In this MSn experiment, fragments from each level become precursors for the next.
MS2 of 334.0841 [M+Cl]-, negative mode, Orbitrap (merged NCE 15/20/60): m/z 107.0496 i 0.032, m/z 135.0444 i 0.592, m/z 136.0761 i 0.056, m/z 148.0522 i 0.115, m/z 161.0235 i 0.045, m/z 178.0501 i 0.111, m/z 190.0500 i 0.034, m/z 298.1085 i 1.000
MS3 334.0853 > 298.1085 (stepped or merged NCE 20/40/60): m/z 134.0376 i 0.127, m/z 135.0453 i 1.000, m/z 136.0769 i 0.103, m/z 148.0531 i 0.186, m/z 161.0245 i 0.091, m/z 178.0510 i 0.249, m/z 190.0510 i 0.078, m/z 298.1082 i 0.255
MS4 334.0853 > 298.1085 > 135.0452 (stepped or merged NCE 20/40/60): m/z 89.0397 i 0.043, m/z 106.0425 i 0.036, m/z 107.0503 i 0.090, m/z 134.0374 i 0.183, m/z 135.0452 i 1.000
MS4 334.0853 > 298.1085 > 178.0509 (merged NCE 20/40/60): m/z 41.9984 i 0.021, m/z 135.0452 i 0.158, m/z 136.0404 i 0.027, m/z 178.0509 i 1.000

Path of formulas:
C17H17ClNO4- -(ClH)-> C17H16NO4- -(C9H9NO2)-> C8H7O2-
C17H17ClNO4- -(ClH)-> C17H16NO4- -(C8H8O)-> C9H8NO3-
{"formula": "C17H17NO4", "class": "Phenylpropanoids and polyketides > Cinnamic acids and derivatives", "smiles": "O=C(C=Cc1ccc(O)c(O)c1)NCCc1ccc(O)cc1", "name": "n-trans-caffeoyltyramine", "reported_from": "Lycium chinense, Limoniastrum guyonianum, Ceratostigma willmottianum and others"}
